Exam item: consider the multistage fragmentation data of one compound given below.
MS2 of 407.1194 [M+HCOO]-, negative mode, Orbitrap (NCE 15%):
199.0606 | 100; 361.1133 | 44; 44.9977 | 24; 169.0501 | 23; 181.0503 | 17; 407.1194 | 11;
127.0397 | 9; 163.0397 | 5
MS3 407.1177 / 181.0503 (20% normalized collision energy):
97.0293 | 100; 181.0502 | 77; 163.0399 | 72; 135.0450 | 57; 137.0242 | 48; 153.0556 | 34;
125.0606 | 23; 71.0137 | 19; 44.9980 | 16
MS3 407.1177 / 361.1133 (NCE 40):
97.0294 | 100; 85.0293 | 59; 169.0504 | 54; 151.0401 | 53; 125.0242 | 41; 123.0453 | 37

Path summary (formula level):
C16H23O12-, minus C7H14O8 gives C9H9O4-
C16H23O12-, minus CH2O2 gives C15H21O10-
formula	C15H22O10
class	Organic oxygen compounds > Organooxygen compounds > Carbohydrates and carbohydrate conjugates
np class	Terpenoids / Monoterpenoids
smiles	OCC1OC(OC2OC=CC3C(O)C4OC4(CO)C23)C(O)C(O)C1O
name	Catalpol
reported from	Rehmannia glutinosa, Argylia radiata and others
